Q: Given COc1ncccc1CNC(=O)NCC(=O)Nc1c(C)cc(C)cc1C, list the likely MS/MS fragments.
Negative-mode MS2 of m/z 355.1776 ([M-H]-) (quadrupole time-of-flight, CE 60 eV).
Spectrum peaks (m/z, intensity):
      Mass  Intensity
=====================
   134.098        100
   173.108         46
   144.082         45
   157.088         19
   191.119         14
